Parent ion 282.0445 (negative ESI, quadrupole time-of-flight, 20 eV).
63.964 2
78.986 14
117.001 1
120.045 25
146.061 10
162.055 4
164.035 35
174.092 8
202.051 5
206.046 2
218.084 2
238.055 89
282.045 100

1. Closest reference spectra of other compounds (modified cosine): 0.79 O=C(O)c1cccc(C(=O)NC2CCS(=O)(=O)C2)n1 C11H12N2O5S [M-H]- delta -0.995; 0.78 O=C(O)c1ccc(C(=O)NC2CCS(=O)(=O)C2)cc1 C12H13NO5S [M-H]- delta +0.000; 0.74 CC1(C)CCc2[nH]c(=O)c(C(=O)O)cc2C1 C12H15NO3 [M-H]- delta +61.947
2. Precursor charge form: [M-H]-
3. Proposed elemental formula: C12H13NO5S
4. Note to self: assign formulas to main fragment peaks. 238.055 C11H12NO3S-, 164.035 C8H6NO3-, 120.045 C7H6NO-
5. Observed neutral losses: CO2 (carbon dioxide) to 238.055
6. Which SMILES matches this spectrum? O=C(O)c1cccc(C(=O)NC2CCS(=O)(=O)C2)c1
